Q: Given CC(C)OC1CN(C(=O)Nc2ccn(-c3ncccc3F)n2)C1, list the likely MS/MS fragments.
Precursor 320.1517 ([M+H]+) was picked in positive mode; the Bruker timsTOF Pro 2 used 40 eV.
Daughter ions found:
```
picco 96.0249: 3.0
picco 134.0408: 6.2
picco 135.0484: 4.8
picco 137.0519: 2.8
picco 149.0515: 20.8
picco 162.0469: 3.3
picco 205.0530: 100.0
```
CCS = 178.0
